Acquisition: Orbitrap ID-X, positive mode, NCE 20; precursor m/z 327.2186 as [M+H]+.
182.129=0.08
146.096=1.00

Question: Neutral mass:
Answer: 326.2107
Question: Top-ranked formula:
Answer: C19H26N4O
Question: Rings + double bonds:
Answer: 9
Question: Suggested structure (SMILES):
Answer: OC1CC(Cn2ccnc2)CC1NCc1cccc2c1NCCC2
